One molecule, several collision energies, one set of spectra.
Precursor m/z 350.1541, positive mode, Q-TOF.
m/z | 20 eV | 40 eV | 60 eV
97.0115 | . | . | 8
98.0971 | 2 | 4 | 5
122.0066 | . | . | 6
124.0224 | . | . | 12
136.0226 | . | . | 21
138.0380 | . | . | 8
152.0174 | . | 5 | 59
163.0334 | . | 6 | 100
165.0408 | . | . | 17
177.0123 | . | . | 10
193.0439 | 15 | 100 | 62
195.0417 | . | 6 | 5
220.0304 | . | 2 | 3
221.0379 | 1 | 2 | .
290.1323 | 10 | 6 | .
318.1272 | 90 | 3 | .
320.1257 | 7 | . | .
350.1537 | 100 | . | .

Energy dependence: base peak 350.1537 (C17H24N3O3S+) at low CE -> 163.0334 (C8H7N2S+) at high CE.
Which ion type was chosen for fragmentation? [M+H]+
Peak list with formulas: 318.1272 C16H20N3O2S+, 290.1323 C15H20N3OS+, 193.0439 C9H9N2OS+, 163.0334 C8H7N2S+
What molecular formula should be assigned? C17H23N3O3S
What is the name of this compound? 1-[4-methoxy-2-(methoxymethyl)-5-methylthieno[2,3-d]pyrimidine-6-carbonyl]azepane
Propose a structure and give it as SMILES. COCc1nc(OC)c2c(C)c(C(=O)N3CCCCCC3)sc2n1
